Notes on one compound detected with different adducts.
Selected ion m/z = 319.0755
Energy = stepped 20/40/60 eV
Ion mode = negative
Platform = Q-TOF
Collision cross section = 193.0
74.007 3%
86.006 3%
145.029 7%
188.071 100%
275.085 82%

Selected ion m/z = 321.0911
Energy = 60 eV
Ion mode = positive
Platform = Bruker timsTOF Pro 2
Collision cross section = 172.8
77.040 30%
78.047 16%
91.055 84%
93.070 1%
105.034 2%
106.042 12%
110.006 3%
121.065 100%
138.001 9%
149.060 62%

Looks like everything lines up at 320.0828 from 319.0755 as [M-H]-, 320.0838 from 321.0911 as [M+H]+ neutral.
1. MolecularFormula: C15H16N2O4S
2. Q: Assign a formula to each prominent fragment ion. from the [M+H]+ precursor, 149.060 C9H9O2+; 121.065 C8H9O+; 91.055 C7H7+; 78.047 C6H6+; 77.040 C6H5+
3. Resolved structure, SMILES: COc1ccc(C(=O)NCCc2nc(C(=O)O)cs2)c(C)c1
